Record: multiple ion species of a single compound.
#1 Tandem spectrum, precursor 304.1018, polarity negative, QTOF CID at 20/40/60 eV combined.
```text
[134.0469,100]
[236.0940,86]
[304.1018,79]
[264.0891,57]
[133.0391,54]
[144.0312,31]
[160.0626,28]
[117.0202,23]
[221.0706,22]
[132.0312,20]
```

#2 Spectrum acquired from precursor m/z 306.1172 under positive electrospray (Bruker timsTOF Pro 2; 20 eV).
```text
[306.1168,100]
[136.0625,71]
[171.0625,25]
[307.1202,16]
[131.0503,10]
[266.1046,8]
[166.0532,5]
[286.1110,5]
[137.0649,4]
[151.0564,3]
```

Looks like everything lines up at 305.1091 from 304.1018 as [M-H]-; 305.1099 from 306.1172 as [M+H]+ neutral.
FORMULA	C14H13F2N5O
FRAGMENTS	from the [M-H]- precursor, 264.0891 C14H10N5O-; 236.0940 C13H10N5-; 160.0626 C7H6N5-; 144.0312 C6H2N5-; 134.0469 C5H4N5-
SMILES	C(C)(Nc1ncnc2nc[nH]c12)c1ccccc1OC(F)F
